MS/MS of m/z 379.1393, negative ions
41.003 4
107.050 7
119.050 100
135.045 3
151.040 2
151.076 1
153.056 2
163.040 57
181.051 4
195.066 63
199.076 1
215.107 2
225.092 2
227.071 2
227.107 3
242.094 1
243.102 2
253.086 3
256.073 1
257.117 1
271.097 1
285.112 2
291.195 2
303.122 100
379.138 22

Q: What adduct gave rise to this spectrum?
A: [M-H]-
Q: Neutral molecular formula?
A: C19H24O8
Q: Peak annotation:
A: 303.122 C17H19O5-, 195.066 C10H11O4-, 163.040 C9H7O3-, 119.050 C8H7O-, 107.050 C7H7O-
Q: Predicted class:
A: Benzene and substituted derivatives / Benzoic acids and derivatives
Q: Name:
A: methyl 4-(4,6-dihydroxy-5-methoxy-2,5-dimethyl-3-oxocyclohexen-1-yl)oxy-2-hydroxy-3,6-dimethylbenzoate
Q: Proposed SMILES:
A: COC(=O)c1c(C)cc(OC2=C(C)C(=O)C(O)C(C)(OC)C2O)c(C)c1O
Q: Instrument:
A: Orbitrap ID-X
Q: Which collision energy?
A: merged NCE 20/30/60
